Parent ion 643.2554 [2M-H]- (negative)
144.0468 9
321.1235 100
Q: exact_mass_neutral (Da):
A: 322.1317
Q: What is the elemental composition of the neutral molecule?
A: C19H18N2O3
Q: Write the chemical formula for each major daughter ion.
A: 321.1235 C19H17N2O3-; 144.0468 C9H6NO-
Q: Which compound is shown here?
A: 1-oxo-N-(3-propoxyphenyl)-1,2-dihydroisoquinoline-4-carboxamide
Q: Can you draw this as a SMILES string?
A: CCCOc1cccc(NC(=O)c2c[nH]c(=O)c3ccccc23)c1
Q: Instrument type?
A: Bruker timsTOF Pro 2
Q: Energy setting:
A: 40 eV
Q: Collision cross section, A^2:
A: 268.4
